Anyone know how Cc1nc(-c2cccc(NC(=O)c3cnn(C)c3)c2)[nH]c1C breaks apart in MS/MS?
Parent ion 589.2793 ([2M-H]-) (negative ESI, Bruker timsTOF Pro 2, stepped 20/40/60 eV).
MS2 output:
+++ (> 30 %):
294.1366
++ (5–30 %):
212.0820
+ (≤ 5 %):
186.1025
Ion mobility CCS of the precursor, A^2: 236.9
